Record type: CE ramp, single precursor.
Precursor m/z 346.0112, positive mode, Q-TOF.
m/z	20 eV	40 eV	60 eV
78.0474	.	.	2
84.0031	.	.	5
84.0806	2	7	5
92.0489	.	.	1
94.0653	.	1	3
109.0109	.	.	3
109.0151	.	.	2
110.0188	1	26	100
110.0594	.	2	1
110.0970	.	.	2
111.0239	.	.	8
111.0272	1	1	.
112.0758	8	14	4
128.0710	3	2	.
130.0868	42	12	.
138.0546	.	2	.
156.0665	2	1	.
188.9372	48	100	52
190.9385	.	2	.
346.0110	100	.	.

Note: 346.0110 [C13H17BrNO3S+] is the top peak at low CE, replaced by 110.0188 [C6H6S+] once the energy is high.
ADDUCT	[M+H]+
FORMULA	C13H16BrNO3S
SMILES	CC(C(=O)N1CCC(C(=O)O)CC1)c1ccc(Br)s1
